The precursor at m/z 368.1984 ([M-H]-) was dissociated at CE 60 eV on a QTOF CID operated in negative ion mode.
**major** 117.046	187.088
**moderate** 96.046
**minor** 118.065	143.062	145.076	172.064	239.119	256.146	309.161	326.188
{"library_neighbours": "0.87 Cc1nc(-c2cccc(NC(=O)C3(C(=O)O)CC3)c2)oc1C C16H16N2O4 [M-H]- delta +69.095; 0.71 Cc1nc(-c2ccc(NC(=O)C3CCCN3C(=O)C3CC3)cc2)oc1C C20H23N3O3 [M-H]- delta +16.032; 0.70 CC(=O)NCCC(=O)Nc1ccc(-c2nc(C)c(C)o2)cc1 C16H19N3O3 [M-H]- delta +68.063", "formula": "C21H27N3O3", "precursor_ion": "C21H26N3O3-", "fragments": "187.088 C11H11N2O-, 96.046 C5H6NO-", "smiles": "CC(=O)NC1(C(=O)Nc2cccc(-c3nc(C)c(C)o3)c2)CCC(C)CC1", "name": "N-[3-(4,5-dimethyl-1,3-oxazol-2-yl)phenyl]-1-acetamido-4-methylcyclohexane-1-carboxamide"}
